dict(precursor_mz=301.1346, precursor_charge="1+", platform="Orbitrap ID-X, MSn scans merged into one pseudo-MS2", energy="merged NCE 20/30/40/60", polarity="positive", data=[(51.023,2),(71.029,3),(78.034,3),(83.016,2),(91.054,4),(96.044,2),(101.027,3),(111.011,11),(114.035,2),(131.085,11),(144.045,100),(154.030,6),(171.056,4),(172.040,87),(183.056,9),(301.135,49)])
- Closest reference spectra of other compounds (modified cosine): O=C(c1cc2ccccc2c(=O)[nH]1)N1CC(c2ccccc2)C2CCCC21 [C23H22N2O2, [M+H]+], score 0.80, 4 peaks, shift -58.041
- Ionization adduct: [M+H]+
- Formula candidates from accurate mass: C17H17FN2O2 (-0.3 ppm), C11H25ClN2O3S (-0.4 ppm), C8H19F2N6O2P (-0.6 ppm), C10H17FN8S (-2.6 ppm), C20H16N2O (+3.5 ppm); 19 CHNOPSFCl formulas within 5 ppm
- Deduce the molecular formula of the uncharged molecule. C17H17FN2O2
- Peak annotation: 183.056 C8H8FN2O2+; 131.085 C10H11+; 111.011 C5H2FNO+
- What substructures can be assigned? amide, methoxy, benzene ring, pyridine, pyrrolidine, aryl fluoride
- Report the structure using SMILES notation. COc1cnc(C(=O)N2CCC(c3ccccc3)C2)c(F)c1
